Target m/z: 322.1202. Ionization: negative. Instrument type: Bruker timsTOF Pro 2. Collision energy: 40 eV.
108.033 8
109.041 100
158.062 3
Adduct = [M-H]-
Candidate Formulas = C18H17N3O3 (+1.5 ppm), C13H18ClN7O (+4.1 ppm), C9H22N7O2PS (-5.7 ppm), C13H23F2N3S2 (-8.3 ppm); 43 CHNOPSFCl formulas within 10 ppm
Formula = C18H17N3O3
Fragments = 109.041 C5H5N2O-; 108.033 C5H4N2O-
Smiles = O=C(CCCc1ncc(-c2ccccc2)o1)Nc1cnccc1O
